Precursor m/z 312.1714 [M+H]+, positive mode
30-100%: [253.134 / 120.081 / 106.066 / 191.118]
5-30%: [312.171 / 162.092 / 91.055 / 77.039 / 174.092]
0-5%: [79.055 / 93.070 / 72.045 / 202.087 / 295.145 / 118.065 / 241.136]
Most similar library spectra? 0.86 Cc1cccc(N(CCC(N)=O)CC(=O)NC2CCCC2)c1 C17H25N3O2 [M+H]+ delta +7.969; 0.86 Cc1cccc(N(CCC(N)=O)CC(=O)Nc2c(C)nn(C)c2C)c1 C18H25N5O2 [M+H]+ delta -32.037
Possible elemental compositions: C13H24F3N3S (-0.6 ppm), C18H21N3O2 (+2.4 ppm), C17H26ClNO2 (-3.5 ppm), C15H25N3O2S (-8.4 ppm); 24 CHNOPSFCl formulas within 10 ppm
Elemental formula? C18H21N3O2
Q: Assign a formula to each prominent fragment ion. 253.134 C16H17N2O+, 191.118 C11H15N2O+, 174.092 C11H12NO+, 162.092 C10H12NO+, 120.081 C8H10N+, 106.066 C7H8N+, 91.055 C7H7+, 77.039 C6H5+
In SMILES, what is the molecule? Cc1cccc(N(CCC(N)=O)CC(=O)Nc2ccccc2)c1
MS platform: Bruker timsTOF Pro 2
Which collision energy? 20/40/60 eV combined
Collision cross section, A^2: 176.2
